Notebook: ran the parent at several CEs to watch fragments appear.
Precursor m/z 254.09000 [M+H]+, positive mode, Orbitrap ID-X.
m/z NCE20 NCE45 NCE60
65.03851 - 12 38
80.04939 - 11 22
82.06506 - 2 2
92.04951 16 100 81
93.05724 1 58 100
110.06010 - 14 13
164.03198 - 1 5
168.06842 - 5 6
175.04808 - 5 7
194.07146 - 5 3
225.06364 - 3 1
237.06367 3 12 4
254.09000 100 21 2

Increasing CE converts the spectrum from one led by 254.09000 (C12H11F3N3+) to one led by 93.05724 (C6H7N+).
Q: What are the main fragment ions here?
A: 237.06367 C12H8F3N2+; 93.05724 C6H7N+; 92.04951 C6H6N+; 80.04939 C5H6N+
Q: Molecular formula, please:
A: C12H10F3N3
Q: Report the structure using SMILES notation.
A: FC(F)(F)c1ccnc(NCc2cccnc2)c1
